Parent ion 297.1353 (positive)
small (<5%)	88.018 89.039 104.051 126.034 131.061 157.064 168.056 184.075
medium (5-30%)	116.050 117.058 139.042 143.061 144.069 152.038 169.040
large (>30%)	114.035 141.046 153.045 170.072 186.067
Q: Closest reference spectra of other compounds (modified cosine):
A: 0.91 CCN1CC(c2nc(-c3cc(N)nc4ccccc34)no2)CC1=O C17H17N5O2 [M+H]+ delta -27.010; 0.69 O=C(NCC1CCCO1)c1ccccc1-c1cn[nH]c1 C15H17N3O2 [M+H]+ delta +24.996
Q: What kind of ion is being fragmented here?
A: [M+H]+
Q: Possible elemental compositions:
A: C16H16N4O2 (+2.4 ppm), C8H17F5N4O2 (+2.9 ppm), C12H22ClFN2O3 (-7.7 ppm), C11H14F2N8 (-9.9 ppm); 29 CHNOPSFCl formulas within 10 ppm
Q: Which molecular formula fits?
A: C16H16N4O2
Q: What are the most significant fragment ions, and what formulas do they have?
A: 170.072 C10H8N3+, 144.069 C9H8N2+, 143.061 C9H7N2+, 141.046 C9H5N2+, 126.034 C9H4N+
Q: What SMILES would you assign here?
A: COCC1(c2nc(-c3cc(N)nc4ccccc34)no2)CC1
Q: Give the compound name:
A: 4-{5-[1-(methoxymethyl)cyclopropyl]-1,2,4-oxadiazol-3-yl}quinolin-2-amine
Q: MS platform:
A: Bruker timsTOF Pro 2
Q: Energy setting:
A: 60 eV
Q: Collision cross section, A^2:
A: 174.8
